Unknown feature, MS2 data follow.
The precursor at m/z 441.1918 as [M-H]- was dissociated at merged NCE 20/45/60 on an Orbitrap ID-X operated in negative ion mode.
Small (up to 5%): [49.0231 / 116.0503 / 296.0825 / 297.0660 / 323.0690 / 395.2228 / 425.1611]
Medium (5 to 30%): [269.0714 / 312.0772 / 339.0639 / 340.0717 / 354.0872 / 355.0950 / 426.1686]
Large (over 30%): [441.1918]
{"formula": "C26H26N4O3", "rdbe": "16", "smiles": "COc1ccc2c(c1)c(C1=C(c3c[nH]c4ccccc34)C(=O)NC1=O)cn2CCCN(C)C"}
